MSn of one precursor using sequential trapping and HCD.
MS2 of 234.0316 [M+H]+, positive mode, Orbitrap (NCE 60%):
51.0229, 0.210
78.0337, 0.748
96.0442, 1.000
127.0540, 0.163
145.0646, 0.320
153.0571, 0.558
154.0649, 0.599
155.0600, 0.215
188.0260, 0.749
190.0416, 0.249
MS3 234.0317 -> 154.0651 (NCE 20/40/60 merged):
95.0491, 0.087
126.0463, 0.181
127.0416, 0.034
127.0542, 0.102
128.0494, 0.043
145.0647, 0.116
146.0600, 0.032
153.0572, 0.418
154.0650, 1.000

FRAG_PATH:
C12H9ClNO2+ -(CHClO2)-> C11H8N+
FORMULA	C12H8ClNO2
SMILES	O=C(O)c1cc(-c2ccccn2)ccc1Cl
